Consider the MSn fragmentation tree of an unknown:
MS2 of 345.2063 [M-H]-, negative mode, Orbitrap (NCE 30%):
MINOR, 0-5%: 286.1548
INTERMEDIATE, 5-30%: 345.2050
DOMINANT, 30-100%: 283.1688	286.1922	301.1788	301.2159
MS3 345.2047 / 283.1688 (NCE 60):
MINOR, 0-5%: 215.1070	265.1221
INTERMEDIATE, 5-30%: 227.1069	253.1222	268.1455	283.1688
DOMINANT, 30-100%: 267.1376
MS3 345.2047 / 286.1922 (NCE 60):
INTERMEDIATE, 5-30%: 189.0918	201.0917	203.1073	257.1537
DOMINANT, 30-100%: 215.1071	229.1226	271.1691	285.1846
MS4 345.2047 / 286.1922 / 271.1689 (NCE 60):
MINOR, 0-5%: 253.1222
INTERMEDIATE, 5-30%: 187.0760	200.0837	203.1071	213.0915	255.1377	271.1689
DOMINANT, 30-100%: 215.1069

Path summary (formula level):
C21H29O4-, minus C2H6O2 gives C19H23O2-
C21H29O4-, minus C2H3O2 gives C19H26O2-, minus CH3 gives C18H23O2-
1. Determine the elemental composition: C21H30O4
2. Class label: Diterpenoids
3. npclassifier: Terpenoids; Diterpenoids
4. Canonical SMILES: COc1c(C(C)C)cc2c(c1O)C1(C(=O)O)CCCC(C)(C)C1CC2
5. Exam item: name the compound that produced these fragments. 12-O-Methylcarnosic acid
